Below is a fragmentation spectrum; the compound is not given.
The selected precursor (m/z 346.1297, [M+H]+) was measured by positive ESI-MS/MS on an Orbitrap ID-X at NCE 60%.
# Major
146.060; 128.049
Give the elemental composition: C19H15N5O2. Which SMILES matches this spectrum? N#Cc1nccnc1OC1CCN(C(=O)c2nccc3ccccc23)C1.
